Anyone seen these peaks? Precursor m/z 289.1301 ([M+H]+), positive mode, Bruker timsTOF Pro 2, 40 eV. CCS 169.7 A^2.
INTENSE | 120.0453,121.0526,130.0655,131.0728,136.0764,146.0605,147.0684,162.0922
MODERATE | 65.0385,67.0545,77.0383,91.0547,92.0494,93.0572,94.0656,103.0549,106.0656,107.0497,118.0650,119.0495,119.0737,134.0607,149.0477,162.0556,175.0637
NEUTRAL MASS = 288.1222
FRAGMENTS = 162.0922 C10H12NO+; 147.0684 C7H7N4+; 136.0764 C8H10NO+; 130.0655 C9H8N+; 120.0453 C7H6NO+
FORMULA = C14H16N4O3
RDBE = 9
SMILES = COc1ccccc1N1CCC(n2cc(CO)nn2)C1=O
